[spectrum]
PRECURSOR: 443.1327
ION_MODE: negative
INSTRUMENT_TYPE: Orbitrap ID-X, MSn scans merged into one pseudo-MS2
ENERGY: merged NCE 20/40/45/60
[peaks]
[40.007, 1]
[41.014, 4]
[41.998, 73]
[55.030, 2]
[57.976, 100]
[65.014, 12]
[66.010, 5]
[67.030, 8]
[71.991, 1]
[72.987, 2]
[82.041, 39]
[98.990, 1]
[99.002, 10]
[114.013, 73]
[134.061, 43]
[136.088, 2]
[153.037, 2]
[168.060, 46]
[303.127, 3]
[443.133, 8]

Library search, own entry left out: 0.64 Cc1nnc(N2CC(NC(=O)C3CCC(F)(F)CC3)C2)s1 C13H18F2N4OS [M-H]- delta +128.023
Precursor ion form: [M-H]-
Neutral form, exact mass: 444.1402
Identify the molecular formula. C20H24N6O2S2
Key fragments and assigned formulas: 168.060 C7H10N3S-, 134.061 C8H8NO-, 114.013 C3H4N3S-, 57.976 CNS-, 41.998 CNO-
For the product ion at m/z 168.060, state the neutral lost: C13H13N3O2S
Informative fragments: 41.998 = cyanate
Candidate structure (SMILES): O=C(CSc1nnc(C(NC(=O)c2cccc(C)c2)C(C)C)n1C)Nc1nccs1
